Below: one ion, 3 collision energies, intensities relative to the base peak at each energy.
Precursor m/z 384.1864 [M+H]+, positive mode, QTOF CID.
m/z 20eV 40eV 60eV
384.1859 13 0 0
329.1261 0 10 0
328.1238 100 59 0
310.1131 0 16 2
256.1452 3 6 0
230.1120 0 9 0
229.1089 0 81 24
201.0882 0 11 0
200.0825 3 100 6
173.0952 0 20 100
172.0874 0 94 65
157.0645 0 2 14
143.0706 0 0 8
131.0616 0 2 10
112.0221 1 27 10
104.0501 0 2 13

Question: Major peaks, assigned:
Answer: 328.1238 C16H18N5OS+, 310.1131 C16H16N5S+, 229.1089 C12H13N4O+, 200.0825 C11H10N3O+, 172.0874 C10H10N3+, 112.0221 C5H6NS+
Question: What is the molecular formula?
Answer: C20H25N5OS
Question: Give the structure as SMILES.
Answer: Cc1csc(CNC(=O)c2cc(C3CC3)nc3c2c(C)nn3C(C)(C)C)n1
